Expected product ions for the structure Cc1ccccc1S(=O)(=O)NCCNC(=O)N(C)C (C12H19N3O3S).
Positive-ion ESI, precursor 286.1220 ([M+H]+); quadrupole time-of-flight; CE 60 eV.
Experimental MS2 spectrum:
72.045/95,91.055/100,115.088/20
